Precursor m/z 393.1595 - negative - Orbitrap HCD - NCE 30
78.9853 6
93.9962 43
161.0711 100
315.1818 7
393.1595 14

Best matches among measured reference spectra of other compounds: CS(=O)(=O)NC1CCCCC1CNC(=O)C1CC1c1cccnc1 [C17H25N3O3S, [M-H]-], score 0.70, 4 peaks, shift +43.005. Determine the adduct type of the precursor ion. [M-H]-. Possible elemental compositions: C18H26N4O4S (-1.8 ppm), C24H21F3N2 (+2.8 ppm), C14H28F2O10 (+4.4 ppm), C16H25F3N4O2S (+4.4 ppm), C15H27FN4O5S (-4.7 ppm); 57 CHNOPSFCl formulas within 5 ppm. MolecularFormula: C18H26N4O4S. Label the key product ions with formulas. 315.1818 C17H23N4O2-; 161.0711 C9H9N2O-; 93.9962 CH4NO2S-; 78.9853 CH3O2S-. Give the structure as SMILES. Cc1nn(CCNC(=O)C2CCN(S(C)(=O)=O)CC2)c(C)c1-c1ccco1.
